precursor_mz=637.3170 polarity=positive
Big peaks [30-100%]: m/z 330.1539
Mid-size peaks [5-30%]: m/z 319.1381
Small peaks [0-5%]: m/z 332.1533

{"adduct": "[2M+Na]+", "formula": "C14H21N5O3", "fragments": "330.1539 C14H21N5NaO3+", "instrument": "Bruker timsTOF Pro 2", "collision_energy": "20 eV", "ccs": "229.3"}
